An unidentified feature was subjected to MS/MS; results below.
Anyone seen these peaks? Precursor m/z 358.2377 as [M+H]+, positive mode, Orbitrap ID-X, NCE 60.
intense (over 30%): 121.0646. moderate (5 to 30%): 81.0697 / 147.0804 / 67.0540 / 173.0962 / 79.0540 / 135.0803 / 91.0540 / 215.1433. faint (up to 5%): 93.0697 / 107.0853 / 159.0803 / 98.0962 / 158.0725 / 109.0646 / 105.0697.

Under [M+H]+, neutral M equals 358.2377 - 1.0073 = 357.2304 Da.
Within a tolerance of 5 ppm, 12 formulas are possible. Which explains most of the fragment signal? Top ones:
C22H31NO3 +0.1 ppm, 100%
C15H31N7OS -1.8 ppm, 90%
C16H32N5O2P +3.0 ppm, 90%
C15H28FN7O2 +4.4 ppm, 91%
Final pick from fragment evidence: C22H31NO3, at +0.1 ppm, RDBE 8.
Fragment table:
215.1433 C15H19O+, loss of C7H13NO2
173.0962 C12H13O+, loss of C10H19NO2
147.0804 C10H11O+, loss of C12H21NO2
135.0803 C9H11O+, loss of C13H21NO2
121.0646 C8H9O+, loss of C14H23NO2
91.0540 C7H7+, loss of C15H25NO3; benzyl/tropylium
81.0697 C6H9+, loss of C16H23NO3
79.0540 C6H7+, loss of C16H25NO3
67.0540 C5H7+, loss of C17H25NO3
Correct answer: COc1cccc(CC2(C(=O)NC3CCCCC3O)CC3CCC2C3)c1 with formula C22H31NO3
